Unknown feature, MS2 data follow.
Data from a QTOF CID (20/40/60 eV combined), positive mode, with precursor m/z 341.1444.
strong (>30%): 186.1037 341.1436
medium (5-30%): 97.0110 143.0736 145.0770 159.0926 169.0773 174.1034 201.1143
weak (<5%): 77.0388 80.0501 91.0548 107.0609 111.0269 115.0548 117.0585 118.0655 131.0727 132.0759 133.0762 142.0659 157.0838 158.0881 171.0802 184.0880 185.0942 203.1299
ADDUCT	[M+H]+
PRECURSOR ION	C18H21N4OS+
FORMULA	C18H20N4OS
GROUPS	amide, pyridine, thiophene, pyrazole
SMILES	Cc1cc(C)n(-c2ccc(CNC(=O)CCc3ccsc3)cn2)n1
